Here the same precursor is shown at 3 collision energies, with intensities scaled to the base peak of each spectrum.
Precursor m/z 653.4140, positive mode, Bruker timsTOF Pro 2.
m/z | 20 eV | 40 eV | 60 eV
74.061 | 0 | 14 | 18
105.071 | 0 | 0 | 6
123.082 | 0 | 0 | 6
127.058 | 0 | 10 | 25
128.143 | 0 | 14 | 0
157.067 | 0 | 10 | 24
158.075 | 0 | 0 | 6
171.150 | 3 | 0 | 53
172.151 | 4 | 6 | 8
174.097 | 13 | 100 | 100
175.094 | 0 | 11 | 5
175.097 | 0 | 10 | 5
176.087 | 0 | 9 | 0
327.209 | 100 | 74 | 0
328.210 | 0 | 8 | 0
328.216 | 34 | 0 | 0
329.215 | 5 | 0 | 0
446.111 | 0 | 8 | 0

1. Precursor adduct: [2M+H]+
2. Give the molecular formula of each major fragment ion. 327.209 C17H31N2O2S+; 171.150 C9H19N2O+; 157.067 C8H13OS+; 128.143 C8H18N+; 127.058 C7H11S+; 74.061 C3H8NO+
3. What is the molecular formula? C17H30N2O2S
4. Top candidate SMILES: O=C(NC1CCCCCCC1)NC1CCOC2(CCSC2)C1
